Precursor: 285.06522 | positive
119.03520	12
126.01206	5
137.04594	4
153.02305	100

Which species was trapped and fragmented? [M+H]+. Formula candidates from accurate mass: C10H12N4O4S (+0.1 ppm), C10H18ClO5P (-0.3 ppm), C8H14FN2O6P (+2.1 ppm), C11H13F4O2P (-3.5 ppm), C12H19Cl2FS (+3.8 ppm); 25 CHNOPSFCl formulas within 5 ppm. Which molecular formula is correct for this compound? C10H12N4O4S. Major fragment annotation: 153.02305 C5H5N4S+. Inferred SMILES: OCC1OC(n2cnc3c(=S)nc[nH]c32)C(O)C1O. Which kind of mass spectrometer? Orbitrap ID-X. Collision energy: NCE 15/20/60 merged.
